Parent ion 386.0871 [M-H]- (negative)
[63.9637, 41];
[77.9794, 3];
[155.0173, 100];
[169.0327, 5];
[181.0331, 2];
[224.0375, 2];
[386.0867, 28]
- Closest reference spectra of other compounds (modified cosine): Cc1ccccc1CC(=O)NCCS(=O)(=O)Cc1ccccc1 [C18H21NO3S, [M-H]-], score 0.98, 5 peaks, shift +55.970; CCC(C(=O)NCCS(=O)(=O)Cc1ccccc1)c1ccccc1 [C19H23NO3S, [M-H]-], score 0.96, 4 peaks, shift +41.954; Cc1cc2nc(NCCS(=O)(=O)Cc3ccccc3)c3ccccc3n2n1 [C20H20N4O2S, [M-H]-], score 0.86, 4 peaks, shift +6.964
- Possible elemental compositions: C20H18FNO4S (+0.8 ppm), C11H21N3O10S (-1.0 ppm), C15H28Cl2NO2PS (-3.0 ppm), C10H20Cl2FN9S (+5.2 ppm), C17H22ClNO5S (+9.4 ppm); 146 CHNOPSFCl formulas within 10 ppm
- What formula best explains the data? C20H18FNO4S
- Annotate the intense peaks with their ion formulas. 169.0327 C8H9O2S-; 155.0173 C7H7O2S-; 63.9637 O2S-
- Canonical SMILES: O=C(NCCS(=O)(=O)Cc1ccccc1)c1ccc(-c2ccccc2F)o1
- Instrument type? Bruker timsTOF Pro 2
- CE: stepped 20/40/60 eV
- Collision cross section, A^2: 189.7
